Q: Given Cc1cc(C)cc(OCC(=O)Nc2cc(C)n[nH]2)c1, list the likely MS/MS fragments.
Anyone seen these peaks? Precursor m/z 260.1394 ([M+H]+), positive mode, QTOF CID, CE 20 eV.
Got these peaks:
mass | int
:--- | :---
83.0606 | 3
97.0638 | 16
98.0718 | 36
105.0700 | 6
107.0863 | 3
110.0718 | 100
123.0810 | 4
135.0812 | 56
138.0669 | 99
160.0760 | 20
163.0763 | 2
214.1339 | 3
215.1180 | 4
242.1298 | 71
260.1402 | 45
Ion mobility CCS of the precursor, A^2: 169.6
